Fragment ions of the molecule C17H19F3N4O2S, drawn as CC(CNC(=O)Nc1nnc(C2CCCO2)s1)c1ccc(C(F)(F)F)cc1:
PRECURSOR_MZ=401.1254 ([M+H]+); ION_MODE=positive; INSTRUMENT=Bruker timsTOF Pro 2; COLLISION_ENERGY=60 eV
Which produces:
M/Z          Intensity
71.0492      66
78.0339      10
102.0122     100
112.0216     15
152.0285     24
154.0436     26
159.0421     18
172.0543     34
Ion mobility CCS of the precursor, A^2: 182.0
